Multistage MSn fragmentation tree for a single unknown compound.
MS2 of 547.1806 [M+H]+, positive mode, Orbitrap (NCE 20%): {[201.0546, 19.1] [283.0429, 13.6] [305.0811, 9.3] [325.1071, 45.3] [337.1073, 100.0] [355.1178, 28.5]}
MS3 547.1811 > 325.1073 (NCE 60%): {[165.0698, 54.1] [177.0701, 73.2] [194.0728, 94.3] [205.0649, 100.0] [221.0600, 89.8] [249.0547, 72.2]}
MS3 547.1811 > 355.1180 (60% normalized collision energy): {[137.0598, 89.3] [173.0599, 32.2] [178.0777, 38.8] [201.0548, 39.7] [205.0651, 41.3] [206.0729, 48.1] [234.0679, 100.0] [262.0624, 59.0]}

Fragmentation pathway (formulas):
C27H31O12+ -(C8H14O7)-> C19H17O5+
C27H31O12+ -(C7H12O6)-> C20H19O6+
Question: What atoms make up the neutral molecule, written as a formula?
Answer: C27H30O12
Question: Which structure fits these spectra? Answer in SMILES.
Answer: COc1cc(C2Oc3c(OC)cc(C=CC(=O)OC4CC(O)(C(=O)O)CC(O)C4O)cc3C2CO)ccc1O
